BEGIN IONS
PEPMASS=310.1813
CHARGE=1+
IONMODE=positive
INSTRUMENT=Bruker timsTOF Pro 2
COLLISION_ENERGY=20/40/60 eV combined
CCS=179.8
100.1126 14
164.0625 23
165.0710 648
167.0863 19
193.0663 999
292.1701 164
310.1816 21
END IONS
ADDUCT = [M+H]+
FRAGMENTS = 292.1701 C20H22NO+, 193.0663 C14H9O+, 165.0710 C13H9+
NEUTRAL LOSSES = H2O (water) to 292.1701
FORMULA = C20H23NO2
GROUPS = amide; alcohol; benzene ring
SMILES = CCC(O)CCCNC(=O)c1ccc2c(c1)Cc1ccccc1-2
